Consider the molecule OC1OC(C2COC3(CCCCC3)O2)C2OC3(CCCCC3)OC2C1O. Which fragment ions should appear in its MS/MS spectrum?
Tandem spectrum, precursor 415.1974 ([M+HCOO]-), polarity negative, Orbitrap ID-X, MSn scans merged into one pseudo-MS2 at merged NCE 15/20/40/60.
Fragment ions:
intense (above 30% of base peak): m/z 155.0349, 125.0244, 271.1185, 253.1077, 44.9977, 85.0295, 71.0137
moderate (5-30%): m/z 127.0401, 109.0295, 97.0660, 81.0346, 101.0243, 97.0296, 99.0452, 55.0189, 108.0218
